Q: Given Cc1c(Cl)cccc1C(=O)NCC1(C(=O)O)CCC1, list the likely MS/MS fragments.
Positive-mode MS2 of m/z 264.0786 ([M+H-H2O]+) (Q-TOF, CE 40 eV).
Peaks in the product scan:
Mass      Relative  Ion
125.0152  100       C7H6Cl+
153.0101  42        C8H6ClO+
159.0787  13
91.0541   4         C7H7+
79.0554   2         C6H7+
Ion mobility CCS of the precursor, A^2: 163.3
